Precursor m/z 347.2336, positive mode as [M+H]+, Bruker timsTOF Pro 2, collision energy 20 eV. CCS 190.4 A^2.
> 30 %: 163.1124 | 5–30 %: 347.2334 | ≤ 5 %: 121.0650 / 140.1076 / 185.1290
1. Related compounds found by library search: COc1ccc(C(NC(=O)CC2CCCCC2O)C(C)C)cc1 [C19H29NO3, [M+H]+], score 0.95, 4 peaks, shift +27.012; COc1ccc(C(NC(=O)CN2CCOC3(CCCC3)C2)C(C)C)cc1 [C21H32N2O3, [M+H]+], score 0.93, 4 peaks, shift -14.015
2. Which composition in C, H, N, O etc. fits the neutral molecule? C20H30N2O3
3. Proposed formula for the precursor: C20H31N2O3+
4. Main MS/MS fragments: 163.1124 C11H15O+; 121.0650 C8H9O+
5. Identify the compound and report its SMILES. COc1ccc(C(NC(=O)CN2CCOC3(CCC3)C2)C(C)C)cc1
